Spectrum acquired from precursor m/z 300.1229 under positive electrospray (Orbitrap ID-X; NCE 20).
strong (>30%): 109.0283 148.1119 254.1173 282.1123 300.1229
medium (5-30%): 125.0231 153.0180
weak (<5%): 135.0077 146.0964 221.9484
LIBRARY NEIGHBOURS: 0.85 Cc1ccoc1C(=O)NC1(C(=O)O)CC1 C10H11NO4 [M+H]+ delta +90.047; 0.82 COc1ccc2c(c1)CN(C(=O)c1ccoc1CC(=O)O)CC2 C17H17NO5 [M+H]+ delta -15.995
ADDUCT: [M+H]+
NEUTRAL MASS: 299.1158
CANDIDATE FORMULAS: C17H17NO4 (-0.4 ppm), C10H17N7O2S (-2.7 ppm), C10H14F5N5 (-4.4 ppm); 19 CHNOPSFCl formulas within 5 ppm
FORMULA: C17H17NO4
NEUTRAL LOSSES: H2O (water) to 282.1123, CH2O2 (formic acid (or H2O + CO)) to 254.1173
SMILES: O=C(O)Cc1occc1C(=O)N1CCc2ccccc2CC1
